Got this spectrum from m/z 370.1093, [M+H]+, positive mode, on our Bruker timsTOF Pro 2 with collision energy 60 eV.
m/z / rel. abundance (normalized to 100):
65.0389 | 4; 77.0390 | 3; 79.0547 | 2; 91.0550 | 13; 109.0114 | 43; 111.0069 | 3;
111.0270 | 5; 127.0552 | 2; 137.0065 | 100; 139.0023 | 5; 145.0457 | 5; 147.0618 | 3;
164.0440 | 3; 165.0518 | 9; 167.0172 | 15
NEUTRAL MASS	369.1010
PRECURSOR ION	C18H19F3NO2S+
FRAGMENTS	167.0172 C8H7O2S+, 77.0390 C6H5+
DIAGNOSTIC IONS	77.0390 = phenyl
FORMULA	C18H18F3NO2S
RDBE	9
GROUPS	amide, benzene ring, thiophene, trifluoromethyl
SMILES	O=C(NC(CCc1ccccc1)C(F)(F)F)c1cc2c(s1)CCOC2
